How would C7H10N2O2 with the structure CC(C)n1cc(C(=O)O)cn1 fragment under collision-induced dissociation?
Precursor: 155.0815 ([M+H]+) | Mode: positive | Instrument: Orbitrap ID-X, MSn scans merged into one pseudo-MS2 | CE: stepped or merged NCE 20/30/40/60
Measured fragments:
41.0384/61
42.0337/222
43.0540/67
68.0129/70
69.0445/316
95.0238/152
113.0343/999
155.0813/145
